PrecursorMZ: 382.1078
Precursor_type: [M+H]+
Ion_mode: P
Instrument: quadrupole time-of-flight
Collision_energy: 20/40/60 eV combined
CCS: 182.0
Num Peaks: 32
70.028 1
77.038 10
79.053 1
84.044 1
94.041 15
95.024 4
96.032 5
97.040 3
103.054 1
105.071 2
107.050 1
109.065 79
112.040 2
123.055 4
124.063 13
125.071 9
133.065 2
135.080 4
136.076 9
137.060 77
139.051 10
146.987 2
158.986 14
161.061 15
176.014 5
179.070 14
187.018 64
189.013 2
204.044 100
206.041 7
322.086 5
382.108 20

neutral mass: 381.0995
formula: C16H19N3O6S
fragments: 179.070 C10H11O3+; 161.061 C10H9O2+; 158.986 C4H3N2O3S+; 137.060 C8H9O2+; 136.076 C8H10NO+; 124.063 C6H8N2O+; 109.065 C7H9O+; 77.038 C6H5+
diagnostic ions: 77.038 = phenyl
smiles: COc1cccc(C(CC(=O)O)NS(=O)(=O)c2cnn3c2OCCC3)c1
name: 3-(3-methoxyphenyl)-3-{5H,6H,7H-pyrazolo[3,2-b][1,3]oxazine-3-sulfonamido}propanoic acid
